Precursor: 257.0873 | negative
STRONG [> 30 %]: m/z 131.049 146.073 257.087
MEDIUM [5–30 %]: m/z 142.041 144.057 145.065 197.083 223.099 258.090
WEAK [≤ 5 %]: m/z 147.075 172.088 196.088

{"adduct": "[M-H]-", "candidate_formulas": "C13H14N4S (+2.6 ppm), C9H19FO5S (+3.3 ppm), C12H19ClN2S (-4.5 ppm), C10H20F2OS2 (+8.6 ppm), C9H20ClFN2OS (-9.0 ppm); 23 CHNOPSFCl formulas within 10 ppm", "formula": "C13H14N4S", "fragments": "146.073 C8H8N3-, 145.065 C8H7N3-, 144.057 C8H6N3-, 142.041 C8H4N3-, 131.049 C7H5N3-", "smiles": "Cc1ncsc1CN(C)c1nc2ccccc2[nH]1", "name": "N-methyl-N-[(4-methyl-1,3-thiazol-5-yl)methyl]-1H-1,3-benzodiazol-2-amine", "instrument": "Bruker timsTOF Pro 2", "collision_energy": "stepped 20/40/60 eV", "ccs": "160.2"}
